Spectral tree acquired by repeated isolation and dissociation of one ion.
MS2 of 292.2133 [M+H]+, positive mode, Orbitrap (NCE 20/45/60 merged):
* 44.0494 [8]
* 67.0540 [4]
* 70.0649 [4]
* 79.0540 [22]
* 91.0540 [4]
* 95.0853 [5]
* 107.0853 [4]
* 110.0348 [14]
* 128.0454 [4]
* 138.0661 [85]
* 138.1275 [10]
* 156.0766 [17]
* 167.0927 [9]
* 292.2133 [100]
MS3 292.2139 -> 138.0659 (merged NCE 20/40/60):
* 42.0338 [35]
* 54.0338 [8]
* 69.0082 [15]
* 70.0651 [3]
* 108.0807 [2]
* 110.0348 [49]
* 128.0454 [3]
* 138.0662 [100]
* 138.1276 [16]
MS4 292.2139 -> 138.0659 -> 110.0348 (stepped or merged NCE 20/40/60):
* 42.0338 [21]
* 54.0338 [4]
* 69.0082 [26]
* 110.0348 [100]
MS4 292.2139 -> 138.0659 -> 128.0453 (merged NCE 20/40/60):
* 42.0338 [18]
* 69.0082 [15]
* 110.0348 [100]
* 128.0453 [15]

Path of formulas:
C15H26N5O+ -(C9H18N2)-> C6H8N3O+ -(C2H4)-> C4H4N3O+
{"formula": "C15H25N5O", "smiles": "CCn1nc(C)c(C(=O)N2CCC3(CCCN3C)CC2)n1"}
